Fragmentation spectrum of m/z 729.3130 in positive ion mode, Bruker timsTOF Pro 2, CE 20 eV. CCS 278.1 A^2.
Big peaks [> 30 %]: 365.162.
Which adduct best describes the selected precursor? [2M+H]+. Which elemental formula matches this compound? C20H20N4O3.
